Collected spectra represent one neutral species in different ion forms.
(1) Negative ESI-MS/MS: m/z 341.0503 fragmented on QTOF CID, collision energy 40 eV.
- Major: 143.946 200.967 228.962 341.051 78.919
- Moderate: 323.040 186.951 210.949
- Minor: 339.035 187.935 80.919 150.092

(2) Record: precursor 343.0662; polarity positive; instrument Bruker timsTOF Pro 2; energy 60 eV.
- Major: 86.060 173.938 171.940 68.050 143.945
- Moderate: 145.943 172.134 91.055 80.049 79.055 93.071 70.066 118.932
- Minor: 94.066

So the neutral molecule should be 342.0576 from 341.0503 as [M-H]-; 342.0589 from 343.0662 as [M+H]+.
Formula: C14H19BrN2O3. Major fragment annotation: from the [M+H]+ precursor, 172.134 C9H18NO2+, 171.940 C5H3BrNO+, 143.945 C4H3BrN+, 86.060 C4H8NO+, 68.050 C4H6N+. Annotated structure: O=C(c1cc(Br)c[nH]1)N1CC(O)CC1C1CCCOC1.
